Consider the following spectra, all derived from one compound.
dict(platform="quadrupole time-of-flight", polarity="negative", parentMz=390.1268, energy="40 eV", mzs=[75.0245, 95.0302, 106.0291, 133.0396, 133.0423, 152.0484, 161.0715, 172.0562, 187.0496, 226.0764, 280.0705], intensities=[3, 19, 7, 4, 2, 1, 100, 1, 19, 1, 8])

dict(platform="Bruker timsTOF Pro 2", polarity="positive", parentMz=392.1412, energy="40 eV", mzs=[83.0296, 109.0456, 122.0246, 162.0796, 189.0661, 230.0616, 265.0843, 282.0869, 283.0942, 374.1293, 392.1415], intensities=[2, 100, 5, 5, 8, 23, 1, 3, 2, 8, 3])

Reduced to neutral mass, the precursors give 391.1341 from 390.1268 as [M-H]-; 391.1339 from 392.1412 as [M+H]+.
Q: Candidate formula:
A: C22H18FN3O3
Q: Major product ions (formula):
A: from the [M-H]- precursor, 280.0705 C15H10N3O3-; 187.0496 C10H7N2O2-; 161.0715 C9H9N2O-; 106.0291 C6H4NO-; 95.0302 C6H4F-
Q: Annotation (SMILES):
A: O=C1CCc2cc(NC(=O)c3cccnc3OCc3ccccc3F)ccc2N1
Q: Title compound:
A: 2-[(2-fluorophenyl)methoxy]-N-(2-oxo-1,2,3,4-tetrahydroquinolin-6-yl)pyridine-3-carboxamide
